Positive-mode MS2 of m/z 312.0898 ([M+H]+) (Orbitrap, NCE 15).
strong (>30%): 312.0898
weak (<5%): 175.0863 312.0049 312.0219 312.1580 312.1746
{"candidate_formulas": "C17H14ClN3O (-0.1 ppm), C8H16F3NO8 (-0.9 ppm), C8H15F5N3O2P (+1.0 ppm), C11H19Cl2F4N (-1.7 ppm), C6H17Cl2F2N7O (-4.6 ppm); 25 CHNOPSFCl formulas within 5 ppm", "formula": "C17H14ClN3O", "name": "4-chloro-N-(2,3-dimethyl-6-quinoxalinyl)benzamide", "smiles": "c1(Cl)ccc(C(=O)Nc2ccc3nc(C)c(C)nc3c2)cc1"}
